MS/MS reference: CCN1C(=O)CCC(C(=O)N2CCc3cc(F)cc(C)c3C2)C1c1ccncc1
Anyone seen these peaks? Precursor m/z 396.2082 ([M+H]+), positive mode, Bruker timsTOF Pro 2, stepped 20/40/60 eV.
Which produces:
[80.050,8]
[106.066,5]
[107.062,4]
[130.066,4]
[134.059,3]
[147.092,4]
[149.077,4]
[164.088,3]
[166.103,4]
[174.075,9]
[175.087,41]
[192.083,6]
[203.119,58]
[396.209,100]
